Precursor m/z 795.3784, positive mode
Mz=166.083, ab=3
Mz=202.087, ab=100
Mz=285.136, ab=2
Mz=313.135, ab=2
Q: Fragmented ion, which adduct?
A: [2M+H]+
Q: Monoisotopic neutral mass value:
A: 397.1862
Q: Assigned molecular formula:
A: C19H23N7O3
Q: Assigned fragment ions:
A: 202.087 C12H12NO2+
Q: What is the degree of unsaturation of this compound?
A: 12
Q: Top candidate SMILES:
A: O=C(Cn1cnnn1)N1CCN(C(=O)c2ccc(CN3CCCC3=O)cc2)CC1
Q: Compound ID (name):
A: 1-[(4-{4-[2-(1H-1,2,3,4-tetrazol-1-yl)acetyl]piperazine-1-carbonyl}phenyl)methyl]pyrrolidin-2-one
Q: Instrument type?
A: Bruker timsTOF Pro 2
Q: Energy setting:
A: 60 eV
Q: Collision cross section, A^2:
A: 257.6
